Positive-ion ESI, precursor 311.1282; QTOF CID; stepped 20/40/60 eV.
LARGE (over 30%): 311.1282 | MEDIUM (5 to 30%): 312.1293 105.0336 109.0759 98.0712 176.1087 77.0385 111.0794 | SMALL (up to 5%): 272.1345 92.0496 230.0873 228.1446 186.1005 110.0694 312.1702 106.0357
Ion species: [M+Na]+. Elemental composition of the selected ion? C15H17FN4NaO+. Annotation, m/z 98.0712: C4H8N3+. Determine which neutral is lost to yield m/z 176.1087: C4H3FN3Na. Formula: C15H17FN4O. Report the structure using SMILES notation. Cc1nnc(CNC(=O)C2(c3ccccc3F)CC2)n1C.
